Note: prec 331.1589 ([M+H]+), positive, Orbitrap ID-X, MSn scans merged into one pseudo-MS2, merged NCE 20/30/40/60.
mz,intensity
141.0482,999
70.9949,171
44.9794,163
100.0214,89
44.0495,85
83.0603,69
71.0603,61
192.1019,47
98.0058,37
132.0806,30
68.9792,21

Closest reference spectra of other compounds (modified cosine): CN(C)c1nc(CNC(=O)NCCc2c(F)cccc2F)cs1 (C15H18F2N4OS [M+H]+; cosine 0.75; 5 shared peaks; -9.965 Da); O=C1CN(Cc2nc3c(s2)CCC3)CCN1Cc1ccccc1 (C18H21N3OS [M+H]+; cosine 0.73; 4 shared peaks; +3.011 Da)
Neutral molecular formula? C17H22N4OS
What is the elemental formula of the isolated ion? C17H23N4OS+
Can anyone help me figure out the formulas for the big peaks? 141.0482 C6H9N2S+; 132.0806 C9H10N+; 100.0214 C4H6NS+; 98.0058 C4H4NS+; 83.0603 C4H7N2+; 71.0603 C3H7N2+; 44.0495 C2H6N+
Top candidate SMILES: CNC(=O)C1Cc2ccccc2CN1Cc1cnc(N(C)C)s1
